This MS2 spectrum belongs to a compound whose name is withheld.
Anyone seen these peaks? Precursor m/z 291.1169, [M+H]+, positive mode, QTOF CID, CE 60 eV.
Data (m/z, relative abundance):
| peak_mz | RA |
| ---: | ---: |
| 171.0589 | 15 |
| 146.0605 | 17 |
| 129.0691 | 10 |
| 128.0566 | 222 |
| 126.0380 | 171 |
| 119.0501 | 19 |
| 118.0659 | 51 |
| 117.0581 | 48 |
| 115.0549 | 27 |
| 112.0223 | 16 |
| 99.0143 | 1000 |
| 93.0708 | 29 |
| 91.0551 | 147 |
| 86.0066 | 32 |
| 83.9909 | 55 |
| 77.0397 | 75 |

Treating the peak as [M+H]+ leaves a neutral of 291.1169 - 1.0073 = 290.1096 Da.
37 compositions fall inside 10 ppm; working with C15H18N2O2S (+2.5 ppm; RDBE 8).
Which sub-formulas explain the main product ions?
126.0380 C6H8NS+, loss of C9H11NO2
99.0143 C4H5NS+, loss of C11H14NO2
91.0551 C7H7+, loss of C8H12N2O2S; benzyl/tropylium
83.9909 C3H2NS+, loss of C12H17NO2
77.0397 C6H5+, loss of C9H14N2O2S; phenyl
Q: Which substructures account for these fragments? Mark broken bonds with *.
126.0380 *c1cnc(CCC)s1
99.0143 *Cc1ncc(*)s1
83.9909 *c1cnc(*)s1
77.0397 *c1ccccc1*
Conclusion: N-{[2-(hydroxymethyl)phenyl]methyl}-2-propyl-1,3-thiazole-5-carboxamide, C15H18N2O2S, CCCc1ncc(C(=O)NCc2ccccc2CO)s1.
